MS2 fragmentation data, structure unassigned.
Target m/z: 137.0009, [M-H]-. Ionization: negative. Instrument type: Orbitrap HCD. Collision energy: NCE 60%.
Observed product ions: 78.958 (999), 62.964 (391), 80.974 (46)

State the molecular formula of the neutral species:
C3H7O4P
Deduced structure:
CC1OC1P(=O)(O)O
Compound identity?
Fosfomycin
